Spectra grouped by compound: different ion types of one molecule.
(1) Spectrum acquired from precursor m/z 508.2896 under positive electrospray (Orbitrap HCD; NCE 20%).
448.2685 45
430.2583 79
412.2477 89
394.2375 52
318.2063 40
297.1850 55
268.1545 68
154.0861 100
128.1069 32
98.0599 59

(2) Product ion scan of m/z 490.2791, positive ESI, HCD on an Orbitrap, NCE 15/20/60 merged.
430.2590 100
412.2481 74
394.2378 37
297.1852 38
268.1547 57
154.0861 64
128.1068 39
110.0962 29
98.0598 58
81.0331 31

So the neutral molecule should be 507.2823 from 508.2896 as [M+H]+; 507.2824 from 490.2791 as [M+H-H2O]+.
Formula: C27H41NO8
Fragments: from the [M+H-H2O]+ precursor, 430.2590 C25H36NO5+, 412.2481 C25H34NO4+, 268.1547 C14H22NO4+, 154.0861 C8H12NO2+, 98.0598 C5H8NO+
Smiles: N(C(=O)C=CC(C)OC(C)=O)C1CC(C)C(CC=C(C)C=CC2OC(C)(O)CC3(CO3)C2O)OC1C
